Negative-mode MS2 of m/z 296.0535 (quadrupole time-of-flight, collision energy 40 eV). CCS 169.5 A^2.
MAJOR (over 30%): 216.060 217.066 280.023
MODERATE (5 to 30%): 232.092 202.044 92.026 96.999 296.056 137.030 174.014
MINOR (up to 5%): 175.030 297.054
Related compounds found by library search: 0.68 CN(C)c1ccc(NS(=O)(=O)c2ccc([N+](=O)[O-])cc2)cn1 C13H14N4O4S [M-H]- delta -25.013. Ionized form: [M-H]-. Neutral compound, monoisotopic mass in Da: 297.0606. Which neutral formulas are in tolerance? C8H12FN3O8 (-0.2 ppm), C12H15N3O2S2 (+0.7 ppm), C17H12FNOS (-5.3 ppm), C9H17Cl2N5S (+8.8 ppm); 53 CHNOPSFCl formulas within 10 ppm. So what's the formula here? C12H15N3O2S2. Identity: 5-tert-butyl-N-(pyrimidin-2-yl)thiophene-2-sulfonamide. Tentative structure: CC(C)(C)c1ccc(S(=O)(=O)Nc2ncccn2)s1.
